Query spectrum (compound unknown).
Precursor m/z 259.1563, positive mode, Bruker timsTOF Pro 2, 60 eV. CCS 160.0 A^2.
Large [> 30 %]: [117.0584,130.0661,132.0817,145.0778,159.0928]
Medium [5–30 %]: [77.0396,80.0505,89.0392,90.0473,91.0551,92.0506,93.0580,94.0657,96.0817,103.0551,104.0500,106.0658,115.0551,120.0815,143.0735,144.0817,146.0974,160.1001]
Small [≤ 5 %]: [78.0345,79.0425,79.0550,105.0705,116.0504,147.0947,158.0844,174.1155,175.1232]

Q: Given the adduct [M+H]+, what is the neutral mass? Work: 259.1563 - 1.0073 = 258.1490 Da.
For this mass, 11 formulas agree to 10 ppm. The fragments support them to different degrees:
C11H19FN4O2 -0.7 ppm, 48%
C14H18N4O +3.7 ppm, 94%
C7H15FN10 +9.7 ppm, 94%
Both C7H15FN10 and C14H18N4O rationalize the MS/MS pattern to the same extent, and the correct formula is C14H18N4O (+3.7 ppm, RDBE 8).
Fragment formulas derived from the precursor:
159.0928 C10H11N2+, loss of C4H8N2O
145.0778 C9H9N2+, loss of C5H10N2O
132.0817 C9H10N+, loss of C5H9N3O
130.0661 C9H8N+, loss of C5H11N3O
117.0584 C8H7N+, loss of C6H12N3O
Portions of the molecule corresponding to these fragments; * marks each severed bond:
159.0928 *N1CCC(c2ccncc2)CC1
Output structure Cc1nnc(CN2CCC(c3ccncc3)CC2)o1, formula C14H18N4O.
